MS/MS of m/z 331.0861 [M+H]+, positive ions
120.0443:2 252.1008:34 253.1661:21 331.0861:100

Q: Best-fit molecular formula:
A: C15H14N4O3S
Q: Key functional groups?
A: aniline nitrogen, sulfonamide, benzene ring, pyridine
Q: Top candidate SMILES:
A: CS(=O)(=O)Nc1ccc(-c2nc(Cc3cccnc3)no2)cc1
Q: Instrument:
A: Orbitrap ID-X
Q: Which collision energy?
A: NCE 20
